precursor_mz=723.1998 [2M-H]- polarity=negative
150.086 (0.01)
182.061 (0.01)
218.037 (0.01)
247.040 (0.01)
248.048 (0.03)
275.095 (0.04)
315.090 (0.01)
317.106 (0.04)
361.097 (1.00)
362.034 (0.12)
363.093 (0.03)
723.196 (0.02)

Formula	C18H19ClN2O4
Fragments	361.097 C18H18ClN2O4-, 317.106 C17H18ClN2O2-, 275.095 C15H16ClN2O-
Smiles	CC(C)C(NC(=O)c1ccc(=O)n(Cc2ccccc2Cl)c1)C(=O)O
Name	(2R)-2-({1-[(2-chlorophenyl)methyl]-6-oxo-1,6-dihydropyridin-3-yl}formamido)-3-methylbutanoic acid
Instrument	Bruker timsTOF Pro 2
Collision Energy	stepped 20/40/60 eV
Ccs	247.9
